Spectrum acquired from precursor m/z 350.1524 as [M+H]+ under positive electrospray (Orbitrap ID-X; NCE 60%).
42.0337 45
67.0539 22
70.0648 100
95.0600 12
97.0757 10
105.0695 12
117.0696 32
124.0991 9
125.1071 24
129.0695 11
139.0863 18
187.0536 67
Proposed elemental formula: C17H23N3O3S
Fragment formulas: 187.0536 C7H11N2O2S+; 129.0695 C10H9+; 125.1071 C7H13N2+; 117.0696 C9H9+; 105.0695 C8H9+; 95.0600 C5H7N2+; 70.0648 C4H8N+; 42.0337 C2H4N+
Functional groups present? sulfonamide; benzene ring; pyrazole
Please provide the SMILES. N(CC1Cc2ccccc2CO1)S(=O)(=O)c1c(C)nn(CC)c1C
